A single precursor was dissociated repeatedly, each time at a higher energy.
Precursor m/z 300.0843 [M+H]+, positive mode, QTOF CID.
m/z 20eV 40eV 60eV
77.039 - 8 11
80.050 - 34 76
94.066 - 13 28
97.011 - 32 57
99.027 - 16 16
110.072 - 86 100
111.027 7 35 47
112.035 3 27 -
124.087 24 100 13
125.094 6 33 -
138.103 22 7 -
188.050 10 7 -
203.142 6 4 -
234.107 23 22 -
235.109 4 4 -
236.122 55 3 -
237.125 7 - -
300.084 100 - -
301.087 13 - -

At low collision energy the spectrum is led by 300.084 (C12H18N3O2S2+); at high energy, 110.072 (C5H8N3+) takes over.
Assign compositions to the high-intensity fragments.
188.050 C6H10N3O2S+; 124.087 C6H10N3+; 112.035 C6H8S+; 111.027 C6H7S+; 110.072 C5H8N3+; 99.027 C5H7S+; 97.011 C5H5S+; 94.066 C6H8N+
Formula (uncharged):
C12H17N3O2S2
Identify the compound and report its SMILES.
Cc1cc(S(=O)(=O)Nc2cc(C(C)C)n[nH]2)sc1C
